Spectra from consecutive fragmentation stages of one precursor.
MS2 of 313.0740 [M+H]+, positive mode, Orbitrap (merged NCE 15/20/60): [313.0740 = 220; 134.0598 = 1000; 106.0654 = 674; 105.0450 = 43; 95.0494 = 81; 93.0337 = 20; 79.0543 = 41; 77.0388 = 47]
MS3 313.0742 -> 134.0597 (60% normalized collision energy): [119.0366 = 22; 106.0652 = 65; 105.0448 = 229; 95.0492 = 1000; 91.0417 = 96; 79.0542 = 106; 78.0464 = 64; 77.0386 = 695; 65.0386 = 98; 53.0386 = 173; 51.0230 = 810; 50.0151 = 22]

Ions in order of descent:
C17H14ClN2O2+ -(C9H6ClNO)-> C8H8NO+
formula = C17H13ClN2O2
smiles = CN(C(=O)Oc1ccnc2cc(Cl)ccc12)c1ccccc1
name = 7-chloro-4-quinolinyl methyl(phenyl)carbamate
